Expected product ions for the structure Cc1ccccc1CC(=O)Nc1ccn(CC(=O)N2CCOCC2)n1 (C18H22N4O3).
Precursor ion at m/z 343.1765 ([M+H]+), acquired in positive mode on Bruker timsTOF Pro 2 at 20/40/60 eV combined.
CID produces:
#mass/charge	Intensity	label
77.039	4.1	C6H5+
96.056	55.9	C4H6N3+
100.076	14.4	C5H10NO+
103.054	4.3	C8H7+
105.070	53.5	C8H9+
211.119	12.1	C9H15N4O2+
228.114	5.8	C13H14N3O+
325.165	10.0	C18H21N4O2+
343.177	100.0	C18H23N4O3+
